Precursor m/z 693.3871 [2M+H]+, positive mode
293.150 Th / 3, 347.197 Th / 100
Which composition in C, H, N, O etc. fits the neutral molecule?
C19H26N2O4
Which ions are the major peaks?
347.197 C19H27N2O4+; 293.150 C15H21N2O4+
Identified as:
N-(1-acetylpiperidin-4-yl)-2-[4-(cyclopropylmethoxy)phenoxy]acetamide
Structure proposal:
CC(=O)N1CCC(NC(=O)COc2ccc(OCC3CC3)cc2)CC1
MS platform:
Bruker timsTOF Pro 2
Which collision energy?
20 eV
CCS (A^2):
273.1
